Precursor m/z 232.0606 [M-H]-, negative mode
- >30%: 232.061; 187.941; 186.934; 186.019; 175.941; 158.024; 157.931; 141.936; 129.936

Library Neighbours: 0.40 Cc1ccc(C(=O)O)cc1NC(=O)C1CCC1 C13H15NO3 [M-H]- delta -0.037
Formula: C12H11NO4
Instrument: Orbitrap ID-X
Collision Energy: NCE 20
